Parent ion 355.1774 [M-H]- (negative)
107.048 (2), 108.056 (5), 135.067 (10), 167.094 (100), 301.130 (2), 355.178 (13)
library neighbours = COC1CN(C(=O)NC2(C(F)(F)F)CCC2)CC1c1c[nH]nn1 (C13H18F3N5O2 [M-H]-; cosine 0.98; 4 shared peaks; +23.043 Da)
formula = C19H24N4O3
rdbe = 10
groups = amide, methoxy, benzene ring, pyrrolidine
smiles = c1ccc(CC(=O)N2CC(OC)C(c3c[nH]nn3)C2)cc1OCC=CC
name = 2-[3-(but-2-en-1-yloxy)phenyl]-1-[(3S,4S)-3-methoxy-4-(1H-1,2,3-triazol-4-yl)pyrrolidin-1-yl]ethan-1-one
instrument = Bruker timsTOF Pro 2
collision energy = 20/40/60 eV combined
ccs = 187.5
